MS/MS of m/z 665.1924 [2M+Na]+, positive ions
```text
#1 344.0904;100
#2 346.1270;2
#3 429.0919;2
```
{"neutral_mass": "321.1013", "formula": "C16H16FNO5", "fragments": "344.0904 C16H16FNNaO5+", "instrument": "Bruker timsTOF Pro 2", "collision_energy": "20 eV", "ccs": "240.1"}
